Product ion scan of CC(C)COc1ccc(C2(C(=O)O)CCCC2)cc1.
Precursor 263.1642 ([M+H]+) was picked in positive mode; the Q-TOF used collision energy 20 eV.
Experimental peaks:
67.0550 6
95.0510 4
107.0502 8
113.0600 5
151.1118 8
161.0957 100
189.0922 9
217.1590 65
